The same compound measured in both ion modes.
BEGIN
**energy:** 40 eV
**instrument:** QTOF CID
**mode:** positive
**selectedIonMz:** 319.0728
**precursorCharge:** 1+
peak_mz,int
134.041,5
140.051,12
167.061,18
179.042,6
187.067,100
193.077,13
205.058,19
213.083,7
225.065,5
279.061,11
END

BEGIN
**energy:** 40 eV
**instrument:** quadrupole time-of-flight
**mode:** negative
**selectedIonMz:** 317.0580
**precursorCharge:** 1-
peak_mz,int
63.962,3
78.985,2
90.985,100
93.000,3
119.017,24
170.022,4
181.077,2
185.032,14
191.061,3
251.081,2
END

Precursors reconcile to 318.0655 from 319.0728 as [M+H]+; 318.0653 from 317.0580 as [M-H]-.
- From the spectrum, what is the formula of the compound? C13H13F3N2O2S
- Determine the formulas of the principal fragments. from the [M-H]- precursor, 185.032 C8H4F3N2-; 170.022 C8H3F3N-; 119.017 C4H7O2S-; 90.985 C2H3O2S-; 63.962 O2S-
- Structure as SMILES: N#Cc1ccc(C(F)(F)F)c(NCC2CCCS2(=O)=O)c1
